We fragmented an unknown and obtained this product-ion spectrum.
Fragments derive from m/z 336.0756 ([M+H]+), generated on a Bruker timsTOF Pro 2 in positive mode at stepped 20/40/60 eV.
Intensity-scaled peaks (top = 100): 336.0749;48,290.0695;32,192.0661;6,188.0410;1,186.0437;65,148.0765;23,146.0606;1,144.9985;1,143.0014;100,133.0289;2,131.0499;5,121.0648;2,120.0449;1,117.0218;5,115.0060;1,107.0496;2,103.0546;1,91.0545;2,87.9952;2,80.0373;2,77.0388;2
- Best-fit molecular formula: C15H14ClN3O4
- Can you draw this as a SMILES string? Cn1ncc(Cl)c1C(=O)N1CCOc2ccccc2C1C(=O)O
